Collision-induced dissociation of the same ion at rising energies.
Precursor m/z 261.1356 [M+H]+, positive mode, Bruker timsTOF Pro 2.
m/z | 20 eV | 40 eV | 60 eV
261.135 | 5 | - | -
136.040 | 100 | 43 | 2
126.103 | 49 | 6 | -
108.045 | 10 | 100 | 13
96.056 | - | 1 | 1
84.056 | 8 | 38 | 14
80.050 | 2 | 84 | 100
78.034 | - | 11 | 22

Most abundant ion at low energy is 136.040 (C7H6NO2+); at high energy it is 80.050 (C5H6N+).
Fragments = 136.040 C7H6NO2+; 126.103 C6H12N3+; 108.045 C6H6NO+; 84.056 C3H6N3+; 80.050 C5H6N+; 78.034 C5H4N+
Formula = C13H16N4O2
Smiles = CC(C)n1nccc1NC(=O)Cn1ccccc1=O
Name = 2-(2-oxo-1,2-dihydropyridin-1-yl)-N-[1-(propan-2-yl)-1H-pyrazol-5-yl]acetamide
